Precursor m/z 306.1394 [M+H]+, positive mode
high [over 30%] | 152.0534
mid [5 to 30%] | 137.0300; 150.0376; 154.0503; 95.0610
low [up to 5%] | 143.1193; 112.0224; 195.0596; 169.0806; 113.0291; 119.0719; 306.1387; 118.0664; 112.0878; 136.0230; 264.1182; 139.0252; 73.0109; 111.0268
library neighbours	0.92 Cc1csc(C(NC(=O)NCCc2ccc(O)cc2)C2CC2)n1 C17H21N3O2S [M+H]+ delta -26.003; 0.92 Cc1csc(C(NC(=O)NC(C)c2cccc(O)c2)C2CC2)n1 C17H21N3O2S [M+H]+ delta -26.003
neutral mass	305.1310
formula	C14H19N5OS
fragments	152.0534 C8H10NS+, 150.0376 C8H8NS+, 137.0300 C7H7NS+, 112.0224 C5H6NS+, 95.0610 C5H7N2+
smiles	c1(C(NC(=O)NCc2ccnn2C)C2CC2)nc(C)cs1
name	3-[cyclopropyl(4-methyl-1,3-thiazol-2-yl)methyl]-1-[(1-methyl-1H-pyrazol-5-yl)methyl]urea
instrument	Bruker timsTOF Pro 2
collision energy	stepped 20/40/60 eV
ccs	168.4
